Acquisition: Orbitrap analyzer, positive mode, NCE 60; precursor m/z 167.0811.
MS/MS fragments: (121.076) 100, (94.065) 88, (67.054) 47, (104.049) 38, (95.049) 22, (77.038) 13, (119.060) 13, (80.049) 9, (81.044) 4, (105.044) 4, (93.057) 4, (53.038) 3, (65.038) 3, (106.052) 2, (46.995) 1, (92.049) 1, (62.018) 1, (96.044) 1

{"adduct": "[M+H]+", "neutral_mass": "166.0742", "precursor_ion": "C8H11N2O2+", "fragments": "121.076 C7H9N2+, 94.065 C6H8N+, 67.054 C5H7+", "neutral_losses": "CH2O2 (formic acid (or H2O + CO)) to 121.076", "formula": "C8H10N2O2", "rdbe": "5", "groups": "carboxylic acid, imidazole", "smiles": "O=C(O)C1CCCc2[nH]cnc21"}
